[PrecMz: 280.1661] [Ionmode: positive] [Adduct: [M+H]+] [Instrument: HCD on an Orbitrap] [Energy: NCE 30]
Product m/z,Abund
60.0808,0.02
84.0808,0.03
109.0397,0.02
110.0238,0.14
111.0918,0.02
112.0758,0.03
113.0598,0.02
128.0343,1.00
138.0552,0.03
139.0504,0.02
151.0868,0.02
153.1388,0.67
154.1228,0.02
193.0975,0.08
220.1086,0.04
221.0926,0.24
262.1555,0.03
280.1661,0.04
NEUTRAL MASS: 279.1583
PRECURSOR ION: C14H22N3O3+
FRAGMENTS: 221.0926 C11H13N2O3+; 220.1086 C11H14N3O2+; 193.0975 C10H13N2O2+; 153.1388 C9H17N2+; 110.0238 C5H4NO2+
DIAGNOSTIC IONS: 84.0808 = tetrahydropyridinium (piperidine type)
FORMULA: C14H21N3O3
RDBE: 6
GROUPS: amide; piperidine
SMILES: N1(C(=O)c2ncoc2C)CCCC(C(=O)NCCC)C1
